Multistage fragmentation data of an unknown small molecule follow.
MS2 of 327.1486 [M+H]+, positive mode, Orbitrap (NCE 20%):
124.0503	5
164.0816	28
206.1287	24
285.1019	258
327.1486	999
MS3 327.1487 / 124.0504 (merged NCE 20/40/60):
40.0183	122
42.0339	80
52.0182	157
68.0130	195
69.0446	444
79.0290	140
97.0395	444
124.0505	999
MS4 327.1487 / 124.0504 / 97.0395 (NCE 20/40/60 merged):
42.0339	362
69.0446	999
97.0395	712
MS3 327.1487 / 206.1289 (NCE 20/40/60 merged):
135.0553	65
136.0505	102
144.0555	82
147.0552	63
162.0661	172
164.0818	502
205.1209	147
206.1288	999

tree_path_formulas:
C14H23N4O3S+, minus C9H17NO2S gives C5H6N3O+, minus CHN gives C4H5N2O+
C14H23N4O3S+, minus C3H7NO2S gives C11H16N3O+
Q: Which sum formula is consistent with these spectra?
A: C14H22N4O3S
Q: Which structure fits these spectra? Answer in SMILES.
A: N1(c2nccnc2OCCC)CCC(NS(=O)(=O)C2CC2)C1
Q: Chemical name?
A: N-[1-(3-PROPOXYPYRAZIN-2-YL)PYRROLIDIN-3-YL]CYCLOPROPANESULFONAMIDE
